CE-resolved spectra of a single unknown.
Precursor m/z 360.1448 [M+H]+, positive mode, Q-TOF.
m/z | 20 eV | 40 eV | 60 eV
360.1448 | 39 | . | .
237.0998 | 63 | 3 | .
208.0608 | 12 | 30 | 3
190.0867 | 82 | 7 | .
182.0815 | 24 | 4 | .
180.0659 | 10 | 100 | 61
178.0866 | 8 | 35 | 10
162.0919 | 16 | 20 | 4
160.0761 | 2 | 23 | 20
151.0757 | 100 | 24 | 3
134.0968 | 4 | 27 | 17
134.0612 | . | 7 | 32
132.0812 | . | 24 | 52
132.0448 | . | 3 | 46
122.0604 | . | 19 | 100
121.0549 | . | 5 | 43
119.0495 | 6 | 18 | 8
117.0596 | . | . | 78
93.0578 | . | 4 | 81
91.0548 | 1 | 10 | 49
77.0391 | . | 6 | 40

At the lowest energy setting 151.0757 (C9H11O2+) is the base peak; at the highest, 122.0604 (C7H8NO+) is.
Composition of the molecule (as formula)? C19H21NO6. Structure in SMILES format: COc1ccc(OC(C)C(=O)Nc2ccc(OCC(=O)O)cc2C)cc1. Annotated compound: 2-{4-[2-(4-methoxyphenoxy)propanamido]-3-methylphenoxy}acetic acid.
